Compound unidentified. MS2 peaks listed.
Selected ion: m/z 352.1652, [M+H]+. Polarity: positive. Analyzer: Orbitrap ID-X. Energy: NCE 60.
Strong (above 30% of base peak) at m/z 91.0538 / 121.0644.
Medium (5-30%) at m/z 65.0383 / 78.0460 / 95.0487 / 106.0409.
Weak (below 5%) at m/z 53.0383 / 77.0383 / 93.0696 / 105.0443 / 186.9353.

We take [M+H]+, so the intact neutral weighs 352.1652 - 1.0073 = 351.1579 Da.
25 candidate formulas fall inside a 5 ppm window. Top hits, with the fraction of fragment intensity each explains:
C10H19F2N9O3 +0.1 ppm, 99%
C20H21N3O3 -1.0 ppm, 99%
C15H22ClN7O +1.4 ppm, 99%
C14H22N7O2P +1.9 ppm, 99%
C15H21F4N3O2 +2.7 ppm, 99%
Tied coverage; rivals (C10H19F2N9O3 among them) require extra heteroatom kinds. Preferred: C20H21N3O3, -1.0 ppm, RDBE 12.
The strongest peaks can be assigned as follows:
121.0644 C8H9O+, loss of C12H13N3O2
105.0443 C6H5N2+, loss of C14H17NO3
95.0487 C6H7O+, loss of C14H15N3O2
91.0538 C7H7+, loss of C13H15N3O3; benzyl/tropylium
78.0460 C6H6+, loss of C14H16N3O3
65.0383 C5H5+, loss of C15H17N3O3
Assign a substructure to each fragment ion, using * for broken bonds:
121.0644 *Cc1cccc(OC)c1
95.0487 *Oc1cccc(*)c1
91.0538 *Cc1cccc(*)c1
78.0460 *c1cccc(*)c1
Conclusion: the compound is COc1cccc(CN(C)C(=O)c2cc(C3CC3)nc3onc(C)c23)c1, formula C20H21N3O3.
